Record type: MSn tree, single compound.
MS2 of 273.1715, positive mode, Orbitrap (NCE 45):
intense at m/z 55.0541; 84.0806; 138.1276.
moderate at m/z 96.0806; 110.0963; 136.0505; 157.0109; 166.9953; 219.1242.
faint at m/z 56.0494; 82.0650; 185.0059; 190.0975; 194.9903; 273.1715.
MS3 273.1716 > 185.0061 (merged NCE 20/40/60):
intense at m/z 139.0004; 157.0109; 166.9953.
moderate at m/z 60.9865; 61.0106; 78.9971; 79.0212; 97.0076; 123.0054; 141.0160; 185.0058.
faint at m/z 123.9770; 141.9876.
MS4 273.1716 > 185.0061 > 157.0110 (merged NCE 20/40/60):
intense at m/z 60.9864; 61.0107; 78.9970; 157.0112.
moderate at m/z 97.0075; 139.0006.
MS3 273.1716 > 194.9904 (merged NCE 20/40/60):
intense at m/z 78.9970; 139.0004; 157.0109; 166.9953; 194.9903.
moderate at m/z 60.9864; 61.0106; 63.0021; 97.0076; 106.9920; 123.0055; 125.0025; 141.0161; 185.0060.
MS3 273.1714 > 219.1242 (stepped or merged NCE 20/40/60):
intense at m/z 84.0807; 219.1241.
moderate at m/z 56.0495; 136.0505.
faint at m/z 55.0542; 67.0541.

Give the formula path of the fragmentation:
C15H21N4O+ -(C4H6)-> C11H15N4O+
Q: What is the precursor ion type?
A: [M+H]+
Q: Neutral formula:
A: C15H20N4O
Q: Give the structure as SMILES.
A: O=c1[nH]c2cccnc2n1C1CCCN(CC2CC2)C1
